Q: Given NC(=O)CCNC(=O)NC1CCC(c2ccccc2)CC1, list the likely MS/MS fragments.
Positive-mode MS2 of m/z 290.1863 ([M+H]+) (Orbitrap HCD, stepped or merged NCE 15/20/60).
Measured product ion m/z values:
+++, >30%:
72.044 [C3H6NO+], 89.071 [C3H9N2O+]
++, 5-30%:
91.055 [C7H7+]
+, <5%:
60.044 [C2H6NO+], 273.160 [C16H21N2O2+]
